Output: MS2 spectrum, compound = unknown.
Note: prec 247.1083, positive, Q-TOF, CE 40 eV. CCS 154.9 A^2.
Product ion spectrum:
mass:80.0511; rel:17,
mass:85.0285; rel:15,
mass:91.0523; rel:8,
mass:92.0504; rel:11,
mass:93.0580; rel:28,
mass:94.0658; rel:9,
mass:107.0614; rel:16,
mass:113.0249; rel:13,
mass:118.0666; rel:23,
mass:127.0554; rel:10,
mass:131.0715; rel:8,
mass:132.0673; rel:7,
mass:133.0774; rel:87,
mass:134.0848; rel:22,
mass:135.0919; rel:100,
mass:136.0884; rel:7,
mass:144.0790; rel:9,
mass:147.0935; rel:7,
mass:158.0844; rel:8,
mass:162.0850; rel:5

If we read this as [M+H]+, the neutral should be 247.1083 - 1.0073 = 246.1010 Da.
For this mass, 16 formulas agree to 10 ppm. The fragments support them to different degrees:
C13H14N2O3 +2.4 ppm, 99%
C11H16F2N2S +3.2 ppm, 84%
C7H15N6O2P +6.6 ppm, 94%
C11H11FN6 -7.7 ppm, 85%
Preferred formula C13H14N2O3 -- +2.4 ppm, RDBE 8, strongest fragment support.
Peak-by-peak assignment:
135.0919 C8H11N2+, loss of C5H4O3
134.0848 C8H10N2+, loss of C5H5O3
133.0774 C8H9N2+, loss of C5H6O3
118.0666 C8H8N+, loss of C5H7NO3
113.0249 C5H5O3+, loss of C8H10N2
107.0614 C6H7N2+, loss of C7H8O3
93.0580 C6H7N+, loss of C7H8NO3
85.0285 C4H5O2+, loss of C9H10N2O
80.0511 C5H6N+, loss of C8H9NO3
Here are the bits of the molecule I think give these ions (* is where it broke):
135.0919 *N1CCNc2ccccc21
134.0848 *N1CCNc2ccccc21
133.0774 *N1CCNc2ccccc21
118.0666 *CCNc1ccccc1*
Verdict: c12ccccc1N(C(=O)C1CC1C(=O)O)CCN2 (formula C13H14N2O3).
